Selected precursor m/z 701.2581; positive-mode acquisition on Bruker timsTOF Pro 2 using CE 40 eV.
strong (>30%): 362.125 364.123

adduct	[2M+Na]+
neutral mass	339.1350
formula	C16H22ClN3O3
